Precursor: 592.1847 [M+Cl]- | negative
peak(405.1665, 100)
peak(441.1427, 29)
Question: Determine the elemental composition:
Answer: C26H32ClN7O5
Question: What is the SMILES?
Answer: n1c(N2CCC(C(=O)N(C)C)CC2)ncc(Cl)c1Nc1cc(OC)c2c(c1)cc(OCC(=O)NC)c(=O)n2C
Question: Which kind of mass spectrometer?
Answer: Orbitrap ID-X
Question: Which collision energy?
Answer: NCE 60
